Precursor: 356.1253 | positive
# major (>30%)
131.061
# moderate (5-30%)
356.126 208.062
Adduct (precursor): [M+H]+
Which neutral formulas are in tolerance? C17H23FNO2PS (+2.6 ppm), C18H17N3O5 (+3.4 ppm), C16H19F2N3O2S (+4.0 ppm), C14H23ClFNO6 (-5.0 ppm), C10H21N5O7S (+5.2 ppm); 80 CHNOPSFCl formulas within 10 ppm
What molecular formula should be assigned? C18H17N3O5
What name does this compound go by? {imidazo[1,2-a]pyridin-2-yl}methyl 4-(carbamoylmethoxy)-3-methoxybenzoate
In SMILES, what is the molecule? COc1cc(C(=O)OCc2cn3ccccc3n2)ccc1OCC(N)=O
Instrument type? Bruker timsTOF Pro 2
Energy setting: 20 eV
CCS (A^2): 192.5
